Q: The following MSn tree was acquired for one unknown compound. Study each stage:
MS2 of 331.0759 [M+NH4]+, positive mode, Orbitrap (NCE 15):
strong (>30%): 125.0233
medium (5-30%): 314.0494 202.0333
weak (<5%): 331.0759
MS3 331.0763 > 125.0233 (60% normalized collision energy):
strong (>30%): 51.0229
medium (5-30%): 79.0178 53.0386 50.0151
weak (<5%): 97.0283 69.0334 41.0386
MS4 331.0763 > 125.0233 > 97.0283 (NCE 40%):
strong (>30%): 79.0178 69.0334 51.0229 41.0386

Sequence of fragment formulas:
C13H16FN2O5S+ -(C7H11FN2O2S)-> C6H5O3+ -(CO)-> C5H5O2+
Formula: C13H12FNO5S
Smiles: Cc1cc(F)ccc1S(=O)(=O)NCc1ccc(C(=O)O)o1
